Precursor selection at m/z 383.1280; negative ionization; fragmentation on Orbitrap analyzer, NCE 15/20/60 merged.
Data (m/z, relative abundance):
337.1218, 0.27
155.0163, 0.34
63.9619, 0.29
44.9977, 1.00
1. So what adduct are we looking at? [M+HCOO]-
2. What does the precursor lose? CH2O2 (formic acid from the adduct) to 337.1218
3. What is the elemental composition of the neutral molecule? C16H22N2O4S
4. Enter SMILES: N1(C(=O)CNC(C)=O)CCC(S(=O)(=O)Cc2ccccc2)CC1
